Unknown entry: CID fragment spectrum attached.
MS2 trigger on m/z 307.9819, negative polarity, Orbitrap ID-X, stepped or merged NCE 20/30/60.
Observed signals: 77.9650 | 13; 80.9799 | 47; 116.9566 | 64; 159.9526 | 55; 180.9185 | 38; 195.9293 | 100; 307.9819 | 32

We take [M-H]-, so the intact neutral weighs 307.9819 + 1.0073 = 308.9892 Da.
Taking C10H12ClNO4S2 from the 31 candidates at 5 ppm (-1.5 ppm error, RDBE 5).
Diagnostic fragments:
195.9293 C4H3ClNO2S2-, loss of C6H8O2
180.9185 C4H2ClO2S2-, loss of C6H9NO2
159.9526 C4H2NO2S2-, loss of C6H9ClO2
116.9566 C4H2ClS-, loss of C6H9NO4S
80.9799 C4HS-, loss of C6H10ClNO4S
77.9650 NO2S-, loss of C10H11ClO2S
Annotated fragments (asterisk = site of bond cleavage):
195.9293 *NS(=O)(=O)c1ccc(Cl)s1
180.9185 *S(=O)(=O)c1ccc(Cl)s1
159.9526 *NS(=O)(=O)c1ccc(*)s1
116.9566 *c1ccc(Cl)s1
Confirmed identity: 1-(5-chlorothiophene-2-sulfonamido)cyclopentane-1-carboxylic acid, C10H12ClNO4S2, O=C(O)C1(NS(=O)(=O)c2ccc(Cl)s2)CCCC1
